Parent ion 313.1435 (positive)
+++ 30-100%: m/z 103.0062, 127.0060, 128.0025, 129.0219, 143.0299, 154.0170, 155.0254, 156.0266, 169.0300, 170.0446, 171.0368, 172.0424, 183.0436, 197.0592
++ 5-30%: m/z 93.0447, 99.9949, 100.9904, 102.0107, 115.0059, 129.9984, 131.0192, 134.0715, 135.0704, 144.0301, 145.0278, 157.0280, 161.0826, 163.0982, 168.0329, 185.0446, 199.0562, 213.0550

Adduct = [M+H]+
Neutral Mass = 312.1353
Formula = C14H21ClN4O2
Fragments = 213.0550 C8H10ClN4O+, 197.0592 C8H10ClN4+, 168.0329 C7H7ClN3+, 163.0982 C8H11N4+, 161.0826 C8H9N4+, 154.0170 C6H5ClN3+, 134.0715 C7H8N3+, 128.0025 C4H3ClN3+
Smiles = CC1COCCN1c1ncc(Cl)c(N2CCOCC2C)n1
Name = 4-[5-chloro-4-(3-methylmorpholin-4-yl)pyrimidin-2-yl]-3-methylmorpholine
Instrument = Bruker timsTOF Pro 2
Collision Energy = 60 eV
Ccs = 173.3
